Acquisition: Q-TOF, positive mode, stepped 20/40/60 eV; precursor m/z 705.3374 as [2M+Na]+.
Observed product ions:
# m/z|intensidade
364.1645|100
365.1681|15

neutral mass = 341.1739
formula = C19H23N3O3
